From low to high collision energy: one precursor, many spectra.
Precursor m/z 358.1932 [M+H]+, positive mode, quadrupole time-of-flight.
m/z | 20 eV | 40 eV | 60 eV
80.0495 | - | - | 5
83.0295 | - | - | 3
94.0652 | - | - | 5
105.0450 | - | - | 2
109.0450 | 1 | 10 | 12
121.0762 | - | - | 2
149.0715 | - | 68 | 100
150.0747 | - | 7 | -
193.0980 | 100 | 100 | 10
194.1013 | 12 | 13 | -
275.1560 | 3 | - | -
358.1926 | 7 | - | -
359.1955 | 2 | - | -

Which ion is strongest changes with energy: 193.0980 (C10H13N2O2+) at the low end, 149.0715 (C8H9N2O+) at the high end.
Provide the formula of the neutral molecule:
C20H24FN3O2
Structure, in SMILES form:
C1c2c(C(=O)N(Cc3cccc(F)c3)C3CC3)nn(C)c2C(C)OC1C
